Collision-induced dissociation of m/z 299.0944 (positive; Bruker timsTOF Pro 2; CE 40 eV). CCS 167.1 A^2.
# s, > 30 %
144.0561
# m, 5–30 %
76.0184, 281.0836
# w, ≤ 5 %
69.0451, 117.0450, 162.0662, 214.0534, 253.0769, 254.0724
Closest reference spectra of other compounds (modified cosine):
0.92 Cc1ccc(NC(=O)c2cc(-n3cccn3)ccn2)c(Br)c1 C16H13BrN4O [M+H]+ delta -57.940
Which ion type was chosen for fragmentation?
[M+H]+
Possible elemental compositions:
C16H15N2O2P (0.0 ppm), C15H11FN4O2 (+1.7 ppm), C11H16F2O7 (+2.4 ppm), C8H8F2N10O (+6.9 ppm); 46 CHNOPSFCl formulas within 10 ppm
Candidate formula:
C15H11FN4O2
For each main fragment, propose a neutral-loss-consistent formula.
281.0836 C15H10FN4O+, 144.0561 C8H6N3+, 76.0184 C5H2N+
Substructures:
amide; phenol; benzene ring; pyridine; pyrazole; aryl fluoride
Inferred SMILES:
O=C(Nc1cc(F)ccc1O)c1cc(-n2cccn2)ccn1
